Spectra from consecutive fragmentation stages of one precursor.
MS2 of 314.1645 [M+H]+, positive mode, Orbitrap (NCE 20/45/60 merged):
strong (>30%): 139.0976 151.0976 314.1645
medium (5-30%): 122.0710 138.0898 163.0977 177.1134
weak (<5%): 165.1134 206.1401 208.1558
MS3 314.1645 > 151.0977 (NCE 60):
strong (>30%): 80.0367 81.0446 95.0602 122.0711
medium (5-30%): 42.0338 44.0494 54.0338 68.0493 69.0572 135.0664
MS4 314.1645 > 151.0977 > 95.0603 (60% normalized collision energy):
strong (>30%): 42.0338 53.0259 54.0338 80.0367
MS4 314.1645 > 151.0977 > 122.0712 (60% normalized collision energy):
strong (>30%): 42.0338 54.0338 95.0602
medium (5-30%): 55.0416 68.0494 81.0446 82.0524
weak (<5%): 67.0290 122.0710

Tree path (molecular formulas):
C13H24N5O2S+ -(C6H13NO2S)-> C7H11N4+ -(C2H4N2)-> C5H7N2+
C13H24N5O2S+ -(C6H13NO2S)-> C7H11N4+ -(CH3N)-> C6H8N3+
{"formula": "C13H23N5O2S", "smiles": "CCCS(=O)(=O)N1CCN(c2cc(N(C)C)cnn2)CC1"}
